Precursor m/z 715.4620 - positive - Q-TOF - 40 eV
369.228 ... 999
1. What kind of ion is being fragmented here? [2M+Na]+
2. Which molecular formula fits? C19H30N4O2
